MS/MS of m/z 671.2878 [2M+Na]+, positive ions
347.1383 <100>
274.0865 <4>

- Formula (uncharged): C16H21FN2O4
- Major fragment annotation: 347.1383 C16H21FN2NaO4+
- MS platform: Bruker timsTOF Pro 2
- Which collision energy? 40 eV
- Collision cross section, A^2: 241.3
